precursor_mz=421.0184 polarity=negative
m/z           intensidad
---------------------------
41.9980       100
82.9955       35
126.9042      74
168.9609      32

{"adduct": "[M-H]-", "neutral_mass": "422.0259", "formula": "C19H16Cl2N2O3S", "precursor_ion": "C19H15Cl2N2O3S-", "fragments": "82.9955 C4H3S-, 41.9980 CNO-", "smiles": "O=C(NCCCNC(=O)c1cccs1)c1ccc(-c2ccc(Cl)c(Cl)c2)o1", "name": "5-(3,4-dichlorophenyl)-N-{3-[(thiophen-2-ylcarbonyl)amino]propyl}furan-2-carboxamide", "instrument": "Orbitrap ID-X", "collision_energy": "NCE 60%"}
